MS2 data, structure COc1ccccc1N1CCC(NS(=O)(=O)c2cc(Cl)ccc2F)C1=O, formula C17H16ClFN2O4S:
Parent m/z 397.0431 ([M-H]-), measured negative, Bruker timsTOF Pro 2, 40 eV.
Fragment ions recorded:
107.038 : 0.05
111.000 : 0.08
122.060 : 0.03
128.991 : 1.00
143.006 : 0.07
150.011 : 0.11
170.017 : 0.04
174.962 : 0.20
178.002 : 0.03
187.958 : 0.03
192.953 : 0.18
203.083 : 0.04
207.965 : 0.08
213.974 : 0.89
233.980 : 0.10
241.969 : 0.09
397.043 : 0.04
CCS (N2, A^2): 187.6
